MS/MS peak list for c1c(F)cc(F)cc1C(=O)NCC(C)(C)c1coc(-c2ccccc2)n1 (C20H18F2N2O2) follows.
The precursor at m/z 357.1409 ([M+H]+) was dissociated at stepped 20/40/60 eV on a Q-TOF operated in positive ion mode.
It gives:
strong (>30%): 357.1416 141.0152 105.0337
medium (5-30%): 200.1076 113.0201 188.1077 77.0385 172.1128
Collision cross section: 183.2
